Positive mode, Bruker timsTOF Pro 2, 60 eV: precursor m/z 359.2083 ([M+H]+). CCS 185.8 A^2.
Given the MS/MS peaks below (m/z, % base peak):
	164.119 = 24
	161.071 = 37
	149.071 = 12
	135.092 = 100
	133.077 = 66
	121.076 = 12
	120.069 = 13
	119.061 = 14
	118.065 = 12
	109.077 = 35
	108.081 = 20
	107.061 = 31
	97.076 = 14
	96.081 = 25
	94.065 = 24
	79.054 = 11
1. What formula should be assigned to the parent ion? C19H27N4O3+
2. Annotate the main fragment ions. 161.071 C9H9N2O+, 135.092 C8H11N2+, 133.077 C8H9N2+, 109.077 C6H9N2+, 107.061 C6H7N2+
3. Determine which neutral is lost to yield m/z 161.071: C10H18N2O2
4. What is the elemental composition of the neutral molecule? C19H26N4O3
5. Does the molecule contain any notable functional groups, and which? amide, lactam, pyrazole
6. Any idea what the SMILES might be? Cc1c(C2C(C(=O)NCC3=CCCOC3)CC(=O)N2C2CC2)cnn1C
